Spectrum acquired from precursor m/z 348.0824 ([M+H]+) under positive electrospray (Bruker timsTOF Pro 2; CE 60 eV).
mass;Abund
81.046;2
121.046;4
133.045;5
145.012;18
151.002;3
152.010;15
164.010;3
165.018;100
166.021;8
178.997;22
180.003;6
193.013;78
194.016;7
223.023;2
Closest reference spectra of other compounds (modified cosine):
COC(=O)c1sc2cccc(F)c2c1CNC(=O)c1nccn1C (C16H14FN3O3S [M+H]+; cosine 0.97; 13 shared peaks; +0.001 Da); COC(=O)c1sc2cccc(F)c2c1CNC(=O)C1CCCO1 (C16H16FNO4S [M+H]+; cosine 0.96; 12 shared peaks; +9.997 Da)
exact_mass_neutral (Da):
347.0740
Molecular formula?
C16H14FN3O3S
Product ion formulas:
193.013 C10H6FOS+; 178.997 C9H4FOS+; 165.018 C9H6FS+
Structural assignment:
COC(=O)c1sc2cccc(F)c2c1CNC(=O)Cn1cccn1
Structure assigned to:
methyl 4-fluoro-3-{[2-(1H-pyrazol-1-yl)acetamido]methyl}-1-benzothiophene-2-carboxylate
